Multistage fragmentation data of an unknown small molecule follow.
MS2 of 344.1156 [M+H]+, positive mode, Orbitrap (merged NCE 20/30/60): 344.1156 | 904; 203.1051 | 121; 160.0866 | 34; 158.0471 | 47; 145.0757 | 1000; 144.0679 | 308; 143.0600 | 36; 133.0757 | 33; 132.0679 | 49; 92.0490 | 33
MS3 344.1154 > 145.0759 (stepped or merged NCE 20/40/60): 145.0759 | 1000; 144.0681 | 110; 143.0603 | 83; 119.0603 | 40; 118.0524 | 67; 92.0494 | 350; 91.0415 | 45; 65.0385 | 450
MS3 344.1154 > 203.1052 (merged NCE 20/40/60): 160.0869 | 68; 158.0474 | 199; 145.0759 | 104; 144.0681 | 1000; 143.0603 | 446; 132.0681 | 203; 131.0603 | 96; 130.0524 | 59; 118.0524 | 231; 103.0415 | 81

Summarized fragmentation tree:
C18H19ClN3O2+ -(C9H10ClNO2)-> C9H9N2+
C18H19ClN3O2+ -(C7H6ClO)-> C11H13N3O+
1. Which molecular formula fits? C18H18ClN3O2
2. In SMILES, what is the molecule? Cc1cc(Cl)ccc1OCC(=O)NCCc1nc2ccccc2[nH]1
